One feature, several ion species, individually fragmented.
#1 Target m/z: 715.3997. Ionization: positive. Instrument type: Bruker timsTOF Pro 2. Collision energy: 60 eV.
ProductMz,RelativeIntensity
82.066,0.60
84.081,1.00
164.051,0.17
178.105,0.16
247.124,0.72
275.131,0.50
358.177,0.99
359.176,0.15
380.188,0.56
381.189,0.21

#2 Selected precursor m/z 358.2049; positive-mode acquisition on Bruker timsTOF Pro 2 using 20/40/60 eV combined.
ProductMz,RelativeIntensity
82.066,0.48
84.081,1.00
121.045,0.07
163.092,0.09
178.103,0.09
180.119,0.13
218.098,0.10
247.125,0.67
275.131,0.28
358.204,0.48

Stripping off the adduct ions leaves 357.1962 from 715.3997 as [2M+H]+, 357.1976 from 358.2049 as [M+H]+.
formula: C19H24FN5O
fragments: from the [M+H]+ precursor, 275.131 C14H16FN4O+; 180.119 C11H15FN+; 178.103 C11H13FN+; 84.081 C5H10N+; 82.066 C5H8N+
smiles: C(=O)(c1cn(C2CCNCC2)nn1)N1CCC(C)C1c1cccc(F)c1
